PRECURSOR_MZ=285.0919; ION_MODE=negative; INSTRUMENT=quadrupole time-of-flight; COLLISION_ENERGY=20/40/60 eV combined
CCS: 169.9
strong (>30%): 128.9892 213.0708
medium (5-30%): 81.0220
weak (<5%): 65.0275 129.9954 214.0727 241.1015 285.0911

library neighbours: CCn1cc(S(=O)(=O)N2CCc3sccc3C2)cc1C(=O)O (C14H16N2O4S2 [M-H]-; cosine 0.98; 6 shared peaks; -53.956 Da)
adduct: [M-H]-
candidate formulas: C10H12F2N6O2 (+0.7 ppm), C12H18N2O4S (+1.6 ppm), C12H16ClFN4O (-1.7 ppm), C9H19FN2O5S (-2.4 ppm); 42 CHNOPSFCl formulas within 10 ppm
formula: C12H18N2O4S
precursor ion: C12H17N2O4S-
fragments: 241.1015 C11H17N2O2S-, 213.0708 C9H13N2O2S-, 128.9892 C4H3NO2S-, 81.0220 C4H3NO-
smiles: CCn1cc(S(=O)(=O)N(C)CC2CC2)cc1C(=O)O
